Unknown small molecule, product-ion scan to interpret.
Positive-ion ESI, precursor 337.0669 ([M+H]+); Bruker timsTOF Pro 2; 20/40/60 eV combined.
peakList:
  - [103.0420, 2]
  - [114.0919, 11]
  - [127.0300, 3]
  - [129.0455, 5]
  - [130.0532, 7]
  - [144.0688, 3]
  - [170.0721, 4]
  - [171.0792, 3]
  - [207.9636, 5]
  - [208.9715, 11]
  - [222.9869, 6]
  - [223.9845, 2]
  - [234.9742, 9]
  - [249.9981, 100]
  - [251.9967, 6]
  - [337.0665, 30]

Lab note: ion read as [M+H]+, so M = 337.0669 - 1.0073 = 336.0596 Da.
Elemental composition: C14H17BrN4O, +3.1 ppm, RDBE 8.
Fragment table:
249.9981 C10H9BrN3+, loss of morpholine (C4H9NO)
208.9715 C8H6BrN2+, loss of C6H12N2O
130.0532 C8H6N2+, loss of C6H12BrN2O
129.0455 C8H5N2+, loss of C6H13BrN2O
114.0919 C6H12NO+, loss of C8H6BrN3
Pieces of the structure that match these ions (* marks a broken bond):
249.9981 *CCNc1ncc(Br)c2cccnc12
208.9715 *c1ncc(Br)c2cccnc12
130.0532 *c1cnc(*)c2ncccc12
129.0455 *c1cnc(*)c2ncccc12
The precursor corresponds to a C14H17BrN4O species with structure Brc1cnc(NCCN2CCOCC2)c2ncccc12.
